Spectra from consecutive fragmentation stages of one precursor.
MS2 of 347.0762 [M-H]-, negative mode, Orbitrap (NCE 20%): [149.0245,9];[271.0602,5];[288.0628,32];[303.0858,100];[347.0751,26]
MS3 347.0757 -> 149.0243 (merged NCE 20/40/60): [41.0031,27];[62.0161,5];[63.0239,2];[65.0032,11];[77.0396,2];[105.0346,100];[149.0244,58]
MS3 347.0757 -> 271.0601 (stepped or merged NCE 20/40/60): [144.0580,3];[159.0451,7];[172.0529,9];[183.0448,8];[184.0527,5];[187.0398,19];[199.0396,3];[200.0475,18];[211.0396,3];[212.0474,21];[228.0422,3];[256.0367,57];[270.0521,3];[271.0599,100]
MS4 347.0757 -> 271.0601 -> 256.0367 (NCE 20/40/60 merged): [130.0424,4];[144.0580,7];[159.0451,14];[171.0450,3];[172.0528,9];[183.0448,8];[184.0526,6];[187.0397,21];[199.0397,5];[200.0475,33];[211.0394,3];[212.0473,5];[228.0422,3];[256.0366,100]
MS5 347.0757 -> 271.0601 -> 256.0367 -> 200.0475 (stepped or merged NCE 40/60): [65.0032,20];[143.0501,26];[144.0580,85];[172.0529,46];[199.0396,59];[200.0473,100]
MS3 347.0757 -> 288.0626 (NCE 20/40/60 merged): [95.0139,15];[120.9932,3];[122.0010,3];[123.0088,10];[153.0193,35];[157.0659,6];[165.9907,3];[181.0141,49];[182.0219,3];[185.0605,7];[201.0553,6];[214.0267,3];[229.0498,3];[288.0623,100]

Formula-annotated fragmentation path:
C17H15O8- -(C9H10O5)-> C8H5O3-
C17H15O8- -(C2H4O3)-> C15H11O5- -(CH3)-> C14H8O5- -(C2O2)-> C12H8O3-
C17H15O8- -(C2H3O2)-> C15H12O6-
formula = C17H16O8
smiles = Oc1cc(OC)cc(C(=O)OC)c1Oc1cc(C)cc(O)c1C(=O)O
